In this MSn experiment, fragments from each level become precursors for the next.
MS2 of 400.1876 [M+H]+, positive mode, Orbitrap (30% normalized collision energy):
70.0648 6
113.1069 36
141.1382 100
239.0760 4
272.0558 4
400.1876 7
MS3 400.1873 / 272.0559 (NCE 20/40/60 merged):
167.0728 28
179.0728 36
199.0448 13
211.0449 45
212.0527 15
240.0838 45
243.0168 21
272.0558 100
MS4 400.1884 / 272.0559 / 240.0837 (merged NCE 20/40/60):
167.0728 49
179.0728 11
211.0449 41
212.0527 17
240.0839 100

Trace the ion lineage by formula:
C22H30N3S2+, minus C7H16N2 gives C15H14NS2+, minus S gives C15H14NS+
Q: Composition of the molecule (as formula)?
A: C22H29N3S2
Q: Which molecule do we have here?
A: thiethylperazine
Q: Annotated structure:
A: C(CCN1CCN(C)CC1)N1c2ccccc2Sc2ccc(SCC)cc21
